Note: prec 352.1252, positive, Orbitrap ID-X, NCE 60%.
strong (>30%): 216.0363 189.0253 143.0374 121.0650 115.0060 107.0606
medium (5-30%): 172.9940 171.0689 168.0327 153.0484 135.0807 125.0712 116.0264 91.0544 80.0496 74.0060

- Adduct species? [M+H]+
- Anyone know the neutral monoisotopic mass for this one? 351.1172
- Which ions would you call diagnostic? 121.0650 = methoxybenzyl; 91.0544 = benzyl/tropylium
- Suggest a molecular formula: C17H22ClN3OS
- RDBE: 8
- Structural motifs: methoxy; aniline nitrogen; thioether; benzene ring; pyrimidine; aryl chloride
- SMILES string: CCN(CC)c1nc(SC)nc(Cl)c1Cc1ccc(OC)cc1
